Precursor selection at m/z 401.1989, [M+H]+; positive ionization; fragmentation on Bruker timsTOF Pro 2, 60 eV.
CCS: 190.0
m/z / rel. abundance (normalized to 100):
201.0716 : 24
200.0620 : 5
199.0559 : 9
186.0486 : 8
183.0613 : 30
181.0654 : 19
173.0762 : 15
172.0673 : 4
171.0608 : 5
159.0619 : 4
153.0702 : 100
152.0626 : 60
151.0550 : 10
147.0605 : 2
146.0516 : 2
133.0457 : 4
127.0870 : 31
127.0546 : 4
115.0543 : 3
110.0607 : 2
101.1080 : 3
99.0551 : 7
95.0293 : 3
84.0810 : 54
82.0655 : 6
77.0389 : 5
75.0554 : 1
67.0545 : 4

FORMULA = C21H25FN4O3
SMILES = CNC(=O)NC1CCN(C(=O)NCc2ccccc2Oc2cccc(F)c2)CC1
NAME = N-{[2-(3-fluorophenoxy)phenyl]methyl}-4-[(methylcarbamoyl)amino]piperidine-1-carboxamide
